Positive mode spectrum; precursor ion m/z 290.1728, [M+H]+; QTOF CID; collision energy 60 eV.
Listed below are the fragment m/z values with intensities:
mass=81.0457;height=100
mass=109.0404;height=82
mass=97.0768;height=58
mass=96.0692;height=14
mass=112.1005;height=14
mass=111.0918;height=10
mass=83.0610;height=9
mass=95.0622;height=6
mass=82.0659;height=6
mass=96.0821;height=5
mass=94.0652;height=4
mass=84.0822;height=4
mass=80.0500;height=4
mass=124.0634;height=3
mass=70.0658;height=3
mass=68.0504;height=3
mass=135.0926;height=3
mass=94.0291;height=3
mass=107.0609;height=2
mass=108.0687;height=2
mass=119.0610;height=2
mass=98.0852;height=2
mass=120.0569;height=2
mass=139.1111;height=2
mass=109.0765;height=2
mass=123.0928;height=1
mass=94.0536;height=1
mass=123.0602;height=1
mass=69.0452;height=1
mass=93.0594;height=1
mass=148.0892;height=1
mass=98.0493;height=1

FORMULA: C13H19N7O
RDBE: 8
SMILES: CN(C)C1CN(C(=O)Cc2ncc[nH]2)CC1n1ccnn1
